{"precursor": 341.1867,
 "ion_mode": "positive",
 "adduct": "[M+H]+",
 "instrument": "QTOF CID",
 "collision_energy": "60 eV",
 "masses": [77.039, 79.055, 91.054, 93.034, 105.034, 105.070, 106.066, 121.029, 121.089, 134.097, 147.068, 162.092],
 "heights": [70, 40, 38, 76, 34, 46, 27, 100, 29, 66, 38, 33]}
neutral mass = 340.1787
precursor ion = C20H25N2O3+
fragments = 134.097 C9H12N+, 121.029 C7H5O2+, 105.070 C8H9+, 93.034 C6H5O+, 77.039 C6H5+
diagnostic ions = 105.034 = benzoyl; 77.039 = phenyl
formula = C20H24N2O3
rdbe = 10
groups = amide; benzene ring
smiles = CCN(C)C(=O)c1cccc(OCC(=O)Nc2cc(C)cc(C)c2)c1
